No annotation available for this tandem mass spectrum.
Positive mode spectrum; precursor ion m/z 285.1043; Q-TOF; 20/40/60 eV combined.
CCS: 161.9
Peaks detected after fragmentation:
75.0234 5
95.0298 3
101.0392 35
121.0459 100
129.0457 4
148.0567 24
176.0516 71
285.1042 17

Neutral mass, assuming [M+H]+: 285.1043 - 1.0073 = 284.0970 Da.
Taking C16H13FN2O2 from the 30 candidates at 10 ppm (+3.2 ppm error, RDBE 11).
Fragment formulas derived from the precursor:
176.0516 C10H7FNO+, loss of C6H7NO
148.0567 C9H7FN+, loss of C7H7NO2
75.0234 C6H3+, loss of C10H11FN2O2
Spectrum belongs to 1-{[2-(4-fluorophenyl)-1,3-oxazol-4-yl]methyl}-3-methyl-1,2-dihydropyridin-2-one (C16H13FN2O2); structure given as Cc1cccn(Cc2coc(-c3ccc(F)cc3)n2)c1=O.
